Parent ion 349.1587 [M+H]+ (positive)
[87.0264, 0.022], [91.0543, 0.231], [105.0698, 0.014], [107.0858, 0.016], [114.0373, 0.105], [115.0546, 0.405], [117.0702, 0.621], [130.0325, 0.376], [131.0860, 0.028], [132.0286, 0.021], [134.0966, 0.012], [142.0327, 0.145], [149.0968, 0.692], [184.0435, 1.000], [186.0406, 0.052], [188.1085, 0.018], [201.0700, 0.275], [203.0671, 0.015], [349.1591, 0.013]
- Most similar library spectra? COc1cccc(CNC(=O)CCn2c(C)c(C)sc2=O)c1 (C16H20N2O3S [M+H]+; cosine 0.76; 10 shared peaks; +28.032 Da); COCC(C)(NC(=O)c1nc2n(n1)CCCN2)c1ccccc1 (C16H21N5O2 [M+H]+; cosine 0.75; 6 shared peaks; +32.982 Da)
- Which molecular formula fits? C18H24N2O3S
- Anyone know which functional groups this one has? amide, methoxy, benzene ring, thiazole
- SMILES: COCC(C)(NC(=O)CCn1c(C)c(C)sc1=O)c1ccccc1
- Name: 3-(4,5-dimethyl-2-oxo-2,3-dihydro-1,3-thiazol-3-yl)-N-(1-methoxy-2-phenylpropan-2-yl)propanamide
- Which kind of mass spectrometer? Bruker timsTOF Pro 2
- Which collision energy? 20/40/60 eV combined
- Collision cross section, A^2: 181.8
